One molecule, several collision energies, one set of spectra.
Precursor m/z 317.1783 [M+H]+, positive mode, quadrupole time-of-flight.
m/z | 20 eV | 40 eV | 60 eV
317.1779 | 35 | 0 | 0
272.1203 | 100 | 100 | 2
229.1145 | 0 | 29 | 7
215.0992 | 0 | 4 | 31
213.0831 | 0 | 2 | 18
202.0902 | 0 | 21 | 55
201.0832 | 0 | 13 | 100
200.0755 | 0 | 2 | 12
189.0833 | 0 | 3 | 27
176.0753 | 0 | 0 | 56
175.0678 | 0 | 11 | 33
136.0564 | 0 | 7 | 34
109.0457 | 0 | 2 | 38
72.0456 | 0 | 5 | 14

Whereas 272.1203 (C15H15FN3O+) is the most intense fragment under gentle conditions, 201.0832 (C12H10FN2+) prevails under harsh ones.
{"formula": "C17H21FN4O", "smiles": "C1(c2nc(-c3cccc(F)c3)c[nH]2)CCCCN1C(=O)N(C)C"}
